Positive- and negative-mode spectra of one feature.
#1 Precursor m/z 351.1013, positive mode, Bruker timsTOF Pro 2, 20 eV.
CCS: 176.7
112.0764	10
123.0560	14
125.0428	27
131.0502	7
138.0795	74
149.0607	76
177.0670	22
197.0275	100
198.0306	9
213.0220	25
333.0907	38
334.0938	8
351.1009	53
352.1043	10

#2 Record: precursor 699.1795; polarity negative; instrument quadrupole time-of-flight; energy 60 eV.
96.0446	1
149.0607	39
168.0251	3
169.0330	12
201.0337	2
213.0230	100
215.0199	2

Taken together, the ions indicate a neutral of 350.0940 from 351.1013 as [M+H]+; 350.0934 from 699.1795 as [2M-H]-.
- Formula: C16H18N2O5S
- Note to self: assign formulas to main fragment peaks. from the [M+H]+ precursor, 333.0907 C16H17N2O4S+; 197.0275 C9H9O3S+; 149.0607 C9H9O2+; 138.0795 C7H10N2O+; 125.0428 C7H9S+
- SMILES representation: Cc1cc(C)c(S(=O)(=O)Nc2c(C)noc2C2CC2)cc1C(=O)O
